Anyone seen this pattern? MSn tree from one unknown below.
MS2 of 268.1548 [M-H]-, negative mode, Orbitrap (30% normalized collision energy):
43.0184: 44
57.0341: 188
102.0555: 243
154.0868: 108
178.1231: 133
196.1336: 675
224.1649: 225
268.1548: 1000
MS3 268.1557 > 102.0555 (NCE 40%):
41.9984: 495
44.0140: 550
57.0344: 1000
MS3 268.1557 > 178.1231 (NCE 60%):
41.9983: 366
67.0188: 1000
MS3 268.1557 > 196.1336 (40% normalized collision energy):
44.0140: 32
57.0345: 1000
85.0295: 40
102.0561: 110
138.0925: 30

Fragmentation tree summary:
C14H22NO4- -(C10H14O2)-> C4H8NO2-
C14H22NO4- -(C3H6O3)-> C11H16NO-
C14H22NO4- -(C3H4O2)-> C11H18NO2-
Which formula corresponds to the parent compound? C14H23NO4
Suggested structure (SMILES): CCOC(CC)C(=O)N1CCC2(CC1)CC2C(=O)O
